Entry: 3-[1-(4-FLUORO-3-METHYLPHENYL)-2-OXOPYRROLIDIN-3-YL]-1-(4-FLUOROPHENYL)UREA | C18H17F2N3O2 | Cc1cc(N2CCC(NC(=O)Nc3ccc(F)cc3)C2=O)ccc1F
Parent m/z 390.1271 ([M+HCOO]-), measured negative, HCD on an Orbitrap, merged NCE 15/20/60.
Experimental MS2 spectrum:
> 30 %: 110.0405 [C6H5FN-]	344.1206 [C18H16F2N3O2-]. 5–30 %: 41.9980 [CNO-]	44.9976	233.0721. ≤ 5 %: 124.0560	177.0824.
